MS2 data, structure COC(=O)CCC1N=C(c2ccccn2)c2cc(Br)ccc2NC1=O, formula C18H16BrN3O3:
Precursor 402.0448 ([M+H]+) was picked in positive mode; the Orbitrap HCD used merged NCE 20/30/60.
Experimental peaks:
DOMINANT: m/z 370.0184, 312.9974
INTERMEDIATE: m/z 342.0238, 234.0788, 402.0446, 208.0634, 258.9865, 80.0494, 235.0744, 182.0841, 291.1006, 218.0841, 207.0794, 286.9816, 285.9978, 210.0790, 259.9944, 244.0871, 324.9973, 297.0026
